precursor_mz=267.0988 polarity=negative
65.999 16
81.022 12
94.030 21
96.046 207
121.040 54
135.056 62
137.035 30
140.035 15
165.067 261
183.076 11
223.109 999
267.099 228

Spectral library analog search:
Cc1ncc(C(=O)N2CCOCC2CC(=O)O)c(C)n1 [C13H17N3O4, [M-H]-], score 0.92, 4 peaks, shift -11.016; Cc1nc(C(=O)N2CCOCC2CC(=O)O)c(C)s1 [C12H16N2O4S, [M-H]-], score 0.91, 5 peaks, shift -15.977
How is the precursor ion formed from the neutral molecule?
[M-H]-
Molecular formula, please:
C12H16N2O5
What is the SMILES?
c1(C)onc(C)c1C(=O)N1CCOCC1CC(=O)O
Instrument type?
Bruker timsTOF Pro 2
Which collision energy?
stepped 20/40/60 eV
Collision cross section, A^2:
160.5
